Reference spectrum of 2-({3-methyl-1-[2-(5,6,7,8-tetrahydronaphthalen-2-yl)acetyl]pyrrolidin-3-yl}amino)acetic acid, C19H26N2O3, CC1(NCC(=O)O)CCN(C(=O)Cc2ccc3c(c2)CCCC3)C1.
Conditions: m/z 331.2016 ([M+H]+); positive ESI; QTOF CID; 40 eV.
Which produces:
x: [82.0662,84.0819,105.0711,117.0709,130.0782,145.1019,256.1707]
height: [3,96,2,7,2,100,15]
ion: ["C5H8N+","C5H10N+","C8H9+","C9H9+","C10H10+","C11H13+","C17H22NO+"]
Ion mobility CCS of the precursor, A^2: 183.1
